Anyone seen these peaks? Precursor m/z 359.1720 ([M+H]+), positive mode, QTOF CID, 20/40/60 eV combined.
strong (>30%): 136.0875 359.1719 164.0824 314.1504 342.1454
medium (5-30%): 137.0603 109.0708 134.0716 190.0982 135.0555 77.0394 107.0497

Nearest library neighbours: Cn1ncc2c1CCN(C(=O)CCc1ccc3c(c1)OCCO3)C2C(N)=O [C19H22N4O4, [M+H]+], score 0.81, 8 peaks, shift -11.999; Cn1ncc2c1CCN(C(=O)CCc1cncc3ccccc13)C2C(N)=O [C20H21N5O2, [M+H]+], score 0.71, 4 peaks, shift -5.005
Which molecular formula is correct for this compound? C18H22N4O4
Which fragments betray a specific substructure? 77.0394 = phenyl
Compound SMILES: COc1ccc(OCCC(=O)N2CCc3c(cnn3C)C2C(N)=O)cc1
